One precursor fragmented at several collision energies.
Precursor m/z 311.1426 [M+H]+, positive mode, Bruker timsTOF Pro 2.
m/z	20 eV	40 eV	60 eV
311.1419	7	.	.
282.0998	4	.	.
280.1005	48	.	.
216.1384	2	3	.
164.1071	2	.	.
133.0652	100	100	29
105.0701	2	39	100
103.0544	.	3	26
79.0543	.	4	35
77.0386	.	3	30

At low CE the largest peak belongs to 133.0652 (C9H9O+); by high CE, 105.0701 (C8H9+) is largest.
1. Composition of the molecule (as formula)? C15H22N2O3S
2. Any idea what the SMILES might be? CNS(=O)(=O)CC1CCCN1C(=O)c1ccc(C)c(C)c1
3. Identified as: 1-[1-(3,4-dimethylbenzoyl)pyrrolidin-2-yl]-N-methylmethanesulfonamide
